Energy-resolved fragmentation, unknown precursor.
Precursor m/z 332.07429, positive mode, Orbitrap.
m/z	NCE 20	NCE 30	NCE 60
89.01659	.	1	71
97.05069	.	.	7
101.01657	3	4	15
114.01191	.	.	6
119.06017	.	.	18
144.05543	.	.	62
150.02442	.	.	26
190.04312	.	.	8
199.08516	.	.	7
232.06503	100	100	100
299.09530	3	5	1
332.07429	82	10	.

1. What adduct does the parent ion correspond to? [M+H]+
2. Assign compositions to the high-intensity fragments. 232.06503 C10H10N5S+; 101.01657 C3H5N2S+
3. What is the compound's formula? C13H13N7S2
4. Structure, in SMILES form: Cc1nnc(SCc2nc(N)nc(Nc3ccccc3)n2)s1
